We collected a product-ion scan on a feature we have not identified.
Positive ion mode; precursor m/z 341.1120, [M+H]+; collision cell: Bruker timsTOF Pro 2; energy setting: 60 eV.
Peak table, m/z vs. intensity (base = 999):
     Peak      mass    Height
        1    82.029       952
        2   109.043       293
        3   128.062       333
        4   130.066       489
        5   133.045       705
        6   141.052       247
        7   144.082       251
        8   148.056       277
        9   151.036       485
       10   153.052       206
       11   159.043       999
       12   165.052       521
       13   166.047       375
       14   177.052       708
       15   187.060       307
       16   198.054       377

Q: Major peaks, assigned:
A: 198.054 C10H7F3N+, 177.052 C8H8F3O+, 166.047 C9H6F2N+, 159.043 C8H6F3+, 133.045 C9H6F+, 130.066 C9H8N+, 128.062 C10H8+, 82.029 C4H4NO+
Q: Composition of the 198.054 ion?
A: C10H7F3N+
Q: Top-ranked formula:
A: C16H15F3N2O3
Q: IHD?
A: 9
Q: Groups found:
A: amide; benzene ring; morpholine; trifluoromethyl
Q: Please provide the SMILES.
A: C1CN(C(=O)Cc2ccon2)CC(c2ccc(C(F)(F)F)cc2)O1
